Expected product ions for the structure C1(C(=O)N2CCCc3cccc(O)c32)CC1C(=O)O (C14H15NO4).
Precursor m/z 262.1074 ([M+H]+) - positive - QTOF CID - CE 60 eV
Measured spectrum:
S [30-100%] | 77.039, 94.066, 122.061, 132.046
M [5-30%] | 115.054, 117.058, 130.066, 160.076
CCS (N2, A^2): 157.8
